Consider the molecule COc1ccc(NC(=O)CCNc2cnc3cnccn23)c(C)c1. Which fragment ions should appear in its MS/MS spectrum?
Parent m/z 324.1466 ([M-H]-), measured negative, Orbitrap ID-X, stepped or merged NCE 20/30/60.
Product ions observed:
BIG PEAKS [> 30 %]: [178.0868 [C10H12NO2-], 121.0526, 324.1458 [C17H18N5O2-], 41.0028 [C2HO-], 136.0761 [C8H10NO-]]
MID-SIZE PEAKS [5–30 %]: [163.0630, 148.0397 [C8H6NO2-]]
SMALL PEAKS [≤ 5 %]: [161.0829 [C8H9N4-]]
